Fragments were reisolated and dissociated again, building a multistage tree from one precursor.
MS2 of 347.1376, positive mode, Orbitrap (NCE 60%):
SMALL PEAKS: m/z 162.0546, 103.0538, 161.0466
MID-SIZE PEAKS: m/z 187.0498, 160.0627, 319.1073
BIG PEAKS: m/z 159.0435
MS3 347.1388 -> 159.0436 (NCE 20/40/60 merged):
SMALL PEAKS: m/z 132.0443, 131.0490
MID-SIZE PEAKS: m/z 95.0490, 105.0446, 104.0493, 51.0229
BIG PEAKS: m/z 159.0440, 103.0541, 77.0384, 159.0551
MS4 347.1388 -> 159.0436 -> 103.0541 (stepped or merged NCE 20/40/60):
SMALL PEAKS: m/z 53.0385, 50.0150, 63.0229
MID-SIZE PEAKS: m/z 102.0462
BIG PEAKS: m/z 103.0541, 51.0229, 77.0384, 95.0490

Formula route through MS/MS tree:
C21H19N2O3+ -(C11H12N2O)-> C10H7O2+ -(C2O2)-> C8H7+
Q: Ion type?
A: [M+H]+
Q: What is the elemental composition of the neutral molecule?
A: C21H18N2O3
Q: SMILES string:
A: CCOc1ccc(NC(=O)c2oc3ccccc3c2C)c2cccnc12
Q: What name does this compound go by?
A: N-(8-ethoxyquinolin-5-yl)-3-methyl-1-benzofuran-2-carboxamide
